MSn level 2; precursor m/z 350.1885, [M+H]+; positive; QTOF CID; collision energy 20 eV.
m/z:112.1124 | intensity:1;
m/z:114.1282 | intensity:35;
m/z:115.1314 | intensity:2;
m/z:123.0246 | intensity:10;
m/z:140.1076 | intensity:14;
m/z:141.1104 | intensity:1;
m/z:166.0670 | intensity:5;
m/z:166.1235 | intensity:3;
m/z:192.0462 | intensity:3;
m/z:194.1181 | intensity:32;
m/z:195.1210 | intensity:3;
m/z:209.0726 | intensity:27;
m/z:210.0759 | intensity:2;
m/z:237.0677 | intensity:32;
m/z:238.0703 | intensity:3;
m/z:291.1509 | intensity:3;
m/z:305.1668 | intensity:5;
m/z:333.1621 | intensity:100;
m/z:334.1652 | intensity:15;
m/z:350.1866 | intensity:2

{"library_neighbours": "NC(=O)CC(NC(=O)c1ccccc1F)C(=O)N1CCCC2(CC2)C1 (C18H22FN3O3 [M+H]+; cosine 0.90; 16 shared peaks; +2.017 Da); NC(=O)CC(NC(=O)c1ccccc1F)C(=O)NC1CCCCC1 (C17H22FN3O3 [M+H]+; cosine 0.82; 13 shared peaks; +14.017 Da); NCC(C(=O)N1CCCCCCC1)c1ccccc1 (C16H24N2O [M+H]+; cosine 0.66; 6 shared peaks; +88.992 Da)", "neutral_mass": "349.1802", "formula": "C18H24FN3O3", "fragments": "333.1621 C18H22FN2O3+, 237.0677 C11H10FN2O3+, 209.0726 C10H10FN2O2+, 194.1181 C11H16NO2+, 114.1282 C7H16N+", "neutral_losses": "H3N (ammonia) to 333.1621", "smiles": "CC1CCCN(C(=O)C(CC(N)=O)NC(=O)c2ccccc2F)CC1", "name": "3-[(2-fluorophenyl)formamido]-4-(4-methylazepan-1-yl)-4-oxobutanamide"}
